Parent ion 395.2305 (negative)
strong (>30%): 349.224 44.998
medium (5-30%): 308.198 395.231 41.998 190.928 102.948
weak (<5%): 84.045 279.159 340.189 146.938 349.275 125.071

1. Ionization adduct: [M+HCOO]-
2. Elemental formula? C18H30N4O3
3. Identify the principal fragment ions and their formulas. 349.224 C18H29N4O3-; 308.198 C16H26N3O3-; 41.998 CNO-
4. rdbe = 6
5. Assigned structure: CCc1onc(C)c1NC(=O)NCC1(N2CCOCC2)CCCCC1
6. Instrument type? Orbitrap ID-X
7. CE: NCE 15/20/60 merged
